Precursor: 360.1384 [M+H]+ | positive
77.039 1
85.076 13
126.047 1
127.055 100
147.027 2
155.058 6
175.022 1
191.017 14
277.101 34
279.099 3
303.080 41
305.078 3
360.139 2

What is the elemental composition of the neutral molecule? C18H21N3O3S
Functional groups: sulfonamide, urea, benzene ring, piperazine
Structure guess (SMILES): O=C(NC1CC1)N1CCN(S(=O)(=O)c2ccc3ccccc3c2)CC1
Instrument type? Bruker timsTOF Pro 2
Energy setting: stepped 20/40/60 eV
CCS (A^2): 183.2
